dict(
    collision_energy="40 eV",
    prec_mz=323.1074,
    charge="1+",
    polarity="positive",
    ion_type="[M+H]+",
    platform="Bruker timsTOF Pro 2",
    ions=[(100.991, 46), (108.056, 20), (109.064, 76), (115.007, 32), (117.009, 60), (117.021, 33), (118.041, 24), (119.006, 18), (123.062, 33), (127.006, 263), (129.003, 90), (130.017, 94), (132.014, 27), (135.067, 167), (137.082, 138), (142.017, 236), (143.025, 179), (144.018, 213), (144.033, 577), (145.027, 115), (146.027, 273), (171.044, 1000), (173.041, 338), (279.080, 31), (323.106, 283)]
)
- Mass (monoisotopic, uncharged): 322.0997
- Ion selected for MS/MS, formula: C15H17ClFN4O+
- Top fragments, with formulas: 145.027 C4H6ClN4+; 137.082 C6H9N4+; 135.067 C6H7N4+; 130.017 C4H5ClN3+; 123.062 C8H8F+
- Can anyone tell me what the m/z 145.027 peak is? C4H6ClN4+
- Proposed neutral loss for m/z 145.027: C11H11FO
- Composition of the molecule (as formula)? C15H16ClFN4O
- Rings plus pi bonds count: 9
- Which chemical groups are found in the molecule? aniline nitrogen, benzene ring, morpholine, pyrimidine, aryl fluoride, aryl chloride
- Tentative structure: Cc1cc(C2CN(c3ncnc(N)c3Cl)CCO2)ccc1F
